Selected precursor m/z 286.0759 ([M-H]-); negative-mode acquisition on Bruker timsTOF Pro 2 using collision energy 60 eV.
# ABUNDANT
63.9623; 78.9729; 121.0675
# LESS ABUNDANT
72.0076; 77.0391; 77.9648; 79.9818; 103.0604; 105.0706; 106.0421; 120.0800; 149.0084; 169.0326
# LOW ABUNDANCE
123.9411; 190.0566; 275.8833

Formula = C12H17NO5S
Groups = carboxylic acid; alcohol; sulfonamide; benzene ring
Name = (2S,3S)-2-(2-ethylbenzenesulfonamido)-3-hydroxybutanoic acid
Smiles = OC(C)C(NS(=O)(=O)c1ccccc1CC)C(=O)O
